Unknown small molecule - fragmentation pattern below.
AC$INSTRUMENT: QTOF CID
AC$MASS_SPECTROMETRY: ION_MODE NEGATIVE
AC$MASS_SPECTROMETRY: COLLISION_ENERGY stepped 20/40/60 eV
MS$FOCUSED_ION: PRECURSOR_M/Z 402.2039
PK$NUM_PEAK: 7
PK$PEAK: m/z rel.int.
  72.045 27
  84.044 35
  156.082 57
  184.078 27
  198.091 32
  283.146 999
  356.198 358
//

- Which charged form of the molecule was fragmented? [M+HCOO]-
- Assigned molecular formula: C20H27N3O3
- 2D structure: CNC(=O)CC1(O)CCCN(C(=O)CCc2cn(C)c3ccccc23)C1
- Name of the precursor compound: 2-{3-hydroxy-1-[3-(1-methyl-1H-indol-3-yl)propanoyl]piperidin-3-yl}-N-methylacetamide
